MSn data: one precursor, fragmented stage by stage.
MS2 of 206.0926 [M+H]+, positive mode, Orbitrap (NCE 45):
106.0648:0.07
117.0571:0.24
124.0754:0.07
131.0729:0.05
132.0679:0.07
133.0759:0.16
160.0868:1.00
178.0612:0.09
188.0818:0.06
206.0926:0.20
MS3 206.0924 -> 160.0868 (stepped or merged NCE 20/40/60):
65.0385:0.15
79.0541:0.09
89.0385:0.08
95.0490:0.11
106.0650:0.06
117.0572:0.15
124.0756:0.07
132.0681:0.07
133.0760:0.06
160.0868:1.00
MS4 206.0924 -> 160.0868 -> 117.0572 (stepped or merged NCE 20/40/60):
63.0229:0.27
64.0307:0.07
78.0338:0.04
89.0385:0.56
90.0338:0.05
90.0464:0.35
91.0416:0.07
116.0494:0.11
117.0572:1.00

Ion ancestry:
C10H12N3O2+ -(CH2O2)-> C9H10N3+ -(CH3N2)-> C8H7N+
Formula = C10H11N3O2
Smiles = Cc1cnc2c(c1)c(C)nn2CC(=O)O
